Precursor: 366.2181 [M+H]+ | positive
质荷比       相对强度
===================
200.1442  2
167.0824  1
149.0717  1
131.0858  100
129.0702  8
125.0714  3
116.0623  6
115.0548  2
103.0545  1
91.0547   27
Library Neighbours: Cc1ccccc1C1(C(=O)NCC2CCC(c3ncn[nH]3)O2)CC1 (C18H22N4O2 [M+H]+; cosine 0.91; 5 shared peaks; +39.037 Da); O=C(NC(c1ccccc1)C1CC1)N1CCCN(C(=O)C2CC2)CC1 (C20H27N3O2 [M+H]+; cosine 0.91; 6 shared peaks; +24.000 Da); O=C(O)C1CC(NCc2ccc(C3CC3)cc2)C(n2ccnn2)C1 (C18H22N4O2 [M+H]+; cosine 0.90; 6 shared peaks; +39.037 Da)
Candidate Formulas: C22H27N3O2 (+1.4 ppm), C19H28FN3O3 (-1.8 ppm), C17H27F4N3O (+4.9 ppm), C14H32ClN7S (-5.5 ppm); 35 CHNOPSFCl formulas within 10 ppm
Formula: C22H27N3O2
Smiles: CC(=O)NCc1cc(OC2CCN(CC(C)=Cc3ccccc3)C2)ccn1
Name: N-[(4-{[1-(2-methyl-3-phenylprop-2-en-1-yl)pyrrolidin-3-yl]oxy}pyridin-2-yl)methyl]acetamide
Instrument: Bruker timsTOF Pro 2
Collision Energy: 40 eV
Ccs: 187.7
